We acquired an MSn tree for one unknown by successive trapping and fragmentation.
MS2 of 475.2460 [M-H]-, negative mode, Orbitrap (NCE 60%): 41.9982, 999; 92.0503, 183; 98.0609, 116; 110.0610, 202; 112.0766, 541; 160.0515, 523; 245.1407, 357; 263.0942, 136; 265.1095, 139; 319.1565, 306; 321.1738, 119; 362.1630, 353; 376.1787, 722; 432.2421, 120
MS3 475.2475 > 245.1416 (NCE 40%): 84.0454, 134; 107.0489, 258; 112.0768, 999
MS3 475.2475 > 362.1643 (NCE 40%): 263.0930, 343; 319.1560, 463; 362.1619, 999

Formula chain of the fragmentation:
C26H31N6O3- -(C13H14N2O2)-> C13H17N4O-
Formula:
C26H32N6O3
Candidate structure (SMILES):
NC(=O)C1CCCN(c2ccc(C(=O)Nc3ccc(N4CCN(C(=O)C5CC5)CC4)nc3)cc2)C1
